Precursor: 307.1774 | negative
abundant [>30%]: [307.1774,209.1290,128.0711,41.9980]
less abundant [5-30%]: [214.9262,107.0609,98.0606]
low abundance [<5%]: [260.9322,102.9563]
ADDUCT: [M-H]-
NEUTRAL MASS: 308.1848
FORMULA: C15H24N4O3
FRAGMENTS: 209.1290 C11H17N2O2-, 107.0609 C6H7N2-, 98.0606 C5H8NO-, 41.9980 CNO-
DIAGNOSTIC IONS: 41.9980 = cyanate
SMILES: CCNC(=O)N1CCCCC1c1nnc(C2CCOCC2)o1
INSTRUMENT: Orbitrap ID-X
COLLISION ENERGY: 30% (normalized)
